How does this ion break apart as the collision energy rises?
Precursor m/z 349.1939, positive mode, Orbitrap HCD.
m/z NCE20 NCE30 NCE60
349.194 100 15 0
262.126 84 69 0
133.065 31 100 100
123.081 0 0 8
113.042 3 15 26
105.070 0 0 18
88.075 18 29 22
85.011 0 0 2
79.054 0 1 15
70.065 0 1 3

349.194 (C19H29N2O2S+) is most intense at low collision energy but is overtaken by 133.065 (C9H9O+) at high collision energy.
1. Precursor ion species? [M+H]+
2. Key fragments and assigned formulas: 262.126 C15H20NOS+; 133.065 C9H9O+; 113.042 C6H9S+; 105.070 C8H9+; 88.075 C4H10NO+
3. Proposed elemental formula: C19H28N2O2S
4. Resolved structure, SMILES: c1(C)ccc(C)c(C(=O)NCC2(N3CCOCC3)CCSCC2)c1
5. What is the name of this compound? 2,5-dimethyl-N-{[4-(morpholin-4-yl)thian-4-yl]methyl}benzamide
